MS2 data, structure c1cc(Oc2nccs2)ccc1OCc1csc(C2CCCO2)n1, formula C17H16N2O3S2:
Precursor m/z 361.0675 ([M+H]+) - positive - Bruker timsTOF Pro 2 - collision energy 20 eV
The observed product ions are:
Ion m/z: 168.0484 361.0683 71.0493 170.0452 261.0819
Relative intensity: 100 33 7 5 2
CCS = 175.1
